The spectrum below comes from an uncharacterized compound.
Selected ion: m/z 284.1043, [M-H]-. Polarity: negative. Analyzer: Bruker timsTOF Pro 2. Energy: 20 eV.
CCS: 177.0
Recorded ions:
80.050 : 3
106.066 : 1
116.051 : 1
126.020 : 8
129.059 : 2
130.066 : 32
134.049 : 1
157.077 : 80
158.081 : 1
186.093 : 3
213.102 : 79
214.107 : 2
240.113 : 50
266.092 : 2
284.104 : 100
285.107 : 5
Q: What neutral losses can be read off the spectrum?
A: CO2 (carbon dioxide) to 240.113
Q: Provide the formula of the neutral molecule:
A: C15H15N3O3
Q: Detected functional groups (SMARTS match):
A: carboxylic acid, amide, benzene ring, pyrazole
Q: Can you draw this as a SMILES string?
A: Cc1ccccc1-n1cc(C(=O)NC2(C(=O)O)CC2)cn1
